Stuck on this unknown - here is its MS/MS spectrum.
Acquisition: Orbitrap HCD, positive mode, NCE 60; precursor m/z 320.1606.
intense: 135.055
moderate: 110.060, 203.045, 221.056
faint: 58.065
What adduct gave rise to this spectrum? [M+H]+. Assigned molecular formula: C16H21N3O4. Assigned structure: Cc1ccn2c(=O)c(C(=O)NCCCOC(C)C)c(O)nc2c1.
